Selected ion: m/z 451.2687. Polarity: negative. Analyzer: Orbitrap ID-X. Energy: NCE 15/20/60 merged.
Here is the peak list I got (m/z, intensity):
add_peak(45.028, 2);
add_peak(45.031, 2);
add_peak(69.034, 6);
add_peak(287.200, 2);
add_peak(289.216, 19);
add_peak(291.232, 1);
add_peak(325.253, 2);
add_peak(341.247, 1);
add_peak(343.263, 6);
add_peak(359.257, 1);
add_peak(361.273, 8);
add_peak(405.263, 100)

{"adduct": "[M+HCOO]-", "formula": "C24H38O5", "class": "Steroids and steroid derivatives / Bile acids, alcohols and derivatives", "smiles": "CC(CCC(=O)O)C1CCC2C3C(O)CC4CC(=O)CCC4(C)C3CC(O)C12C", "name": "7 alpha,12alpha-Dihydroxy-3-ketocholanic acid"}
